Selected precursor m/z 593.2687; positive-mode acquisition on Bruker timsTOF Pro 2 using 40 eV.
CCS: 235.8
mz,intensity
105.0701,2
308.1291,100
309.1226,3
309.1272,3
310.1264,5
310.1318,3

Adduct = [2M+Na]+
Formula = C14H23NO3S
Fragments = 308.1291 C14H23NNaO3S+
Smiles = Cc1ccccc1CS(=O)(=O)NC(CO)CC(C)C
